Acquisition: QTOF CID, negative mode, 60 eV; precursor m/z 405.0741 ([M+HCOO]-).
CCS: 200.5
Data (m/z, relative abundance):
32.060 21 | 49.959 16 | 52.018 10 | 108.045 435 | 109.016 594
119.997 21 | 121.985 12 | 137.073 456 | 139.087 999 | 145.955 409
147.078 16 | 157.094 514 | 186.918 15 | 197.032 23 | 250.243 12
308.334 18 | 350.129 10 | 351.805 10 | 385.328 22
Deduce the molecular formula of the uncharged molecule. C14H18Cl2N4O3
Key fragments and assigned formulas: 139.087 C7H11N2O-, 137.073 C7H9N2O-, 108.045 C6H6NO-
What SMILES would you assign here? CNC(=O)CC1CN(C(=O)NCc2c(Cl)cncc2Cl)CC1O
